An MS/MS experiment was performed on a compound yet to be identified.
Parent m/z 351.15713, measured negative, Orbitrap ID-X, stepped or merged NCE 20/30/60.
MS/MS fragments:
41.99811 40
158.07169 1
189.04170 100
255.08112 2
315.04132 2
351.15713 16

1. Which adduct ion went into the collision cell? [M-H]-
2. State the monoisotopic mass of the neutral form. 352.1648
3. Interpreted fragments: 189.04170 C8H5N4O2-; 41.99811 CNO-
4. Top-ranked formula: C18H20N6O2
5. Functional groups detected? urea, pyridine, piperidine, furan
6. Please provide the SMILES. O=C(NCc1nc(-c2ccco2)n[nH]1)N1CCC(c2ccccn2)CC1
